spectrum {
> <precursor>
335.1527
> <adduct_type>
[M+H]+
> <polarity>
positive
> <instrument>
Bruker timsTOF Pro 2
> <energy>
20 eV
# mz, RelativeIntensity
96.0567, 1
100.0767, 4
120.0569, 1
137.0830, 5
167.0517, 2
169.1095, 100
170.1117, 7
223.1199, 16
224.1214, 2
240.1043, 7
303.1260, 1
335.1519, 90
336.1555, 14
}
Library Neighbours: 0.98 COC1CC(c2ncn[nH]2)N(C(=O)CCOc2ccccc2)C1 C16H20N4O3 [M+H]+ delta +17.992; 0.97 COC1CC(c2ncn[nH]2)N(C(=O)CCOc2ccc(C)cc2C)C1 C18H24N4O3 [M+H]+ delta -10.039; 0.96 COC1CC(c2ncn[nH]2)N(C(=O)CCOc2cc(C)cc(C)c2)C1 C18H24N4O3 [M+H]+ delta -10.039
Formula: C16H19FN4O3
Smiles: c1cc(F)ccc1OCCC(=O)N1CC(OC)CC1c1ncn[nH]1
Name: 3-(4-fluorophenoxy)-1-[(2S,4R)-4-methoxy-2-(1H-1,2,4-triazol-5-yl)pyrrolidin-1-yl]propan-1-one
